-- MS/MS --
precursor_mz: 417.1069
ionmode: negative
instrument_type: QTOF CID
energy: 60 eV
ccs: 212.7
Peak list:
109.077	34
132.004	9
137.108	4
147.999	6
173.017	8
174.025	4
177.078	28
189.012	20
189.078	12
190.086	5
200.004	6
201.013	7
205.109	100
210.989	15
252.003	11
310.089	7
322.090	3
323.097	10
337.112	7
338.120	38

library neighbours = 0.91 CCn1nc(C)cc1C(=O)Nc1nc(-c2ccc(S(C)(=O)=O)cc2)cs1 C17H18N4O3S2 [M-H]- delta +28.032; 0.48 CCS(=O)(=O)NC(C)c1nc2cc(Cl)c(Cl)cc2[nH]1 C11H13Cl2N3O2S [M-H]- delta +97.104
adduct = [M-H]-
formula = C19H22N4O3S2
fragments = 338.120 C18H18N4OS-; 337.112 C18H17N4OS-; 323.097 C17H15N4OS-; 252.003 C10H8N2O2S2-; 109.077 C6H9N2-
smiles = CCn1nc(C(C)C)cc1C(=O)Nc1nc(-c2ccc(S(C)(=O)=O)cc2)cs1
name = 1-ethyl-N-[4-(4-methanesulfonylphenyl)-1,3-thiazol-2-yl]-3-(propan-2-yl)-1H-pyrazole-5-carboxamide
